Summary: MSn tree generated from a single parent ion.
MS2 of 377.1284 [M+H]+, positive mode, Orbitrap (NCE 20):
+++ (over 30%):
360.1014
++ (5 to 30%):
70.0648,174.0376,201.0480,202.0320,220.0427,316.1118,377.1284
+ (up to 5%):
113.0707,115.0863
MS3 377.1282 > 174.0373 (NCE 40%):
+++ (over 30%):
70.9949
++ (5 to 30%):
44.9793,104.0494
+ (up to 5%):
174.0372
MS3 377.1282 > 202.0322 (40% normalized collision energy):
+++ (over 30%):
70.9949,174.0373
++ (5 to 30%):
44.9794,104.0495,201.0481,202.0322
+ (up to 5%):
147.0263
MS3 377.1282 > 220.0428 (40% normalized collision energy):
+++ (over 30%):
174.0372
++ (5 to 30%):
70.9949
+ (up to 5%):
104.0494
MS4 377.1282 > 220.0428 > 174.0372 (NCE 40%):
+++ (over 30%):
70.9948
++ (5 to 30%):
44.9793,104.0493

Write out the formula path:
C17H21N4O4S+ -(C7H13N3O4)-> C10H8NS+
C17H21N4O4S+ -(C6H13N3O3)-> C11H8NOS+
{"formula": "C17H20N4O4S", "smiles": "NC(=O)NCCCC(NC(=O)Cc1csc(-c2ccccc2)n1)C(=O)O"}
